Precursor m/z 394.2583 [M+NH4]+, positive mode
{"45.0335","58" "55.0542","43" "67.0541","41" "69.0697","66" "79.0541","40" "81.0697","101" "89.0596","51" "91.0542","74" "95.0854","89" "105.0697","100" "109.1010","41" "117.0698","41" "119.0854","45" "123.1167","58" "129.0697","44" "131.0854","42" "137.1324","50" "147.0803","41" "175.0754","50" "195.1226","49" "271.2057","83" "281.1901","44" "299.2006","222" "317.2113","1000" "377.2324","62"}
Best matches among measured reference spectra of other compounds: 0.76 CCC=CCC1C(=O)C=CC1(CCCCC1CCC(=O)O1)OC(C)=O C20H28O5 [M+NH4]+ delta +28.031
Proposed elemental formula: C22H32O5
What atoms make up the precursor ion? C22H36NO5+
Compound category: Diterpenoids
Candidate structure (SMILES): CC(=O)OCC(=CC(=O)O)CCC1C(C=O)=CCC2C(C)(C)CCCC12C
Taxa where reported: Acritopappus confertus
Instrument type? Orbitrap ID-X, MSn scans merged into one pseudo-MS2
Energy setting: stepped or merged NCE 15/20/40/60
